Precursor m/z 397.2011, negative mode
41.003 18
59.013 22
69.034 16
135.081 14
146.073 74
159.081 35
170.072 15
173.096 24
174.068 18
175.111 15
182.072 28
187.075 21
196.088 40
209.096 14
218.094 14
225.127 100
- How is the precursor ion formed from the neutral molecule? [M-H]-
- What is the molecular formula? C24H30O5
- Which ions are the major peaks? 225.127 C16H17O-; 196.088 C14H12O-; 182.072 C13H10O-; 159.081 C11H11O-; 146.073 C10H10O-
- Which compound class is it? Fatty Acyls / Fatty alcohols
- Annotation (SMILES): CC#CCC(C)C(O)C=CC1C(O)CC2Oc3c(CCCC(=O)O)cccc3C21
- Name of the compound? beraprost
- Instrument: Orbitrap ID-X
- CE: 60% (normalized)
